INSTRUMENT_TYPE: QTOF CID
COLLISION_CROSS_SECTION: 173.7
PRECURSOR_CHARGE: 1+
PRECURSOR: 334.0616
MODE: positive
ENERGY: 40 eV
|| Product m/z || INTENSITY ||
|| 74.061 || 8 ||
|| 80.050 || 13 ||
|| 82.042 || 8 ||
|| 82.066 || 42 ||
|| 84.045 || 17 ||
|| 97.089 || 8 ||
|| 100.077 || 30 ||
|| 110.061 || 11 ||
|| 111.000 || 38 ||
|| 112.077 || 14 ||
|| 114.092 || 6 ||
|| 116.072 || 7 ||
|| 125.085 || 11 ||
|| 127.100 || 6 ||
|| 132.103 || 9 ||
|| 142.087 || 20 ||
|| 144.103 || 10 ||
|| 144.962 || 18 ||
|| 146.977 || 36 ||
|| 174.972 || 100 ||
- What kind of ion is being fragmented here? [M+H]+
- What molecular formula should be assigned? C14H17Cl2NO4
- In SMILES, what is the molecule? C1(CO)CC(OC)CN1C(=O)COc1cc(Cl)ccc1Cl
